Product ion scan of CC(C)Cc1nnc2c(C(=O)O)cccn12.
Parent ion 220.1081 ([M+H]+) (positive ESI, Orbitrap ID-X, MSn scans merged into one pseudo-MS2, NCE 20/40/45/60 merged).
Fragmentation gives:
tall (>30%) | 220.1080
medium (5-30%) | 64.0181; 81.0446; 82.0286; 91.0290; 93.0446; 174.1026; 202.0974
